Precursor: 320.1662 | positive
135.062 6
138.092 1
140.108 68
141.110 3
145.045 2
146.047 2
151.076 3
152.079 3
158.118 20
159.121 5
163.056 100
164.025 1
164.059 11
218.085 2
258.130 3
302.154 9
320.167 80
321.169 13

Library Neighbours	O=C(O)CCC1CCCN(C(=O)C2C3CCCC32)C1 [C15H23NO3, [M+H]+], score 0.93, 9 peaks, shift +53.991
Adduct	[M+H]+
Formula	C18H22FNO3
Fragments	302.154 C18H21FNO2+; 163.056 C10H8FO+; 158.118 C8H16NO2+; 140.108 C8H14NO+; 135.062 C9H8F+
Neutral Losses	H2O (water) to 302.154
Smiles	O=C(O)CCC1CCCN(C(=O)C2CC2c2cccc(F)c2)C1
Name	3-{1-[2-(3-fluorophenyl)cyclopropanecarbonyl]piperidin-3-yl}propanoic acid
Instrument	Bruker timsTOF Pro 2
Collision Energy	20 eV
Ccs	175.7
